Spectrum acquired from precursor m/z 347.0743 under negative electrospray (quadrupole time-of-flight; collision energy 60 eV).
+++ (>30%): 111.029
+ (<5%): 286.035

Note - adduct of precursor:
[M+HCOO]-
Neutral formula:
C12H18N2O3S2
Tentative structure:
CNC(=O)C1CCN(S(=O)(=O)c2cc(C)c(C)s2)C1
